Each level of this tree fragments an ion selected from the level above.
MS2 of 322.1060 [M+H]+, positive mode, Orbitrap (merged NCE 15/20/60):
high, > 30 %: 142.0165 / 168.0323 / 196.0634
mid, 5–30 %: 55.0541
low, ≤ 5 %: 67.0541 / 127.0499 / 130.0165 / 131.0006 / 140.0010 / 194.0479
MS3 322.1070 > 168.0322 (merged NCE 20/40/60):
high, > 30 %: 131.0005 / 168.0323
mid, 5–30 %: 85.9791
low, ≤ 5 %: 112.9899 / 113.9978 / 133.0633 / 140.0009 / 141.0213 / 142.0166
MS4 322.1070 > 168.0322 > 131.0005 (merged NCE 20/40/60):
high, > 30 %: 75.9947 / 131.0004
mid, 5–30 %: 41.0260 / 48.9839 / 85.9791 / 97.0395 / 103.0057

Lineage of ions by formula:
C14H17ClN5O2+ -(C7H10N2O2)-> C7H7ClN3+
1. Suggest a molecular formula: C14H16ClN5O2
2. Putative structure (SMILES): COc1cnc(OC2CCN(c3ncc(Cl)cn3)CC2)nc1
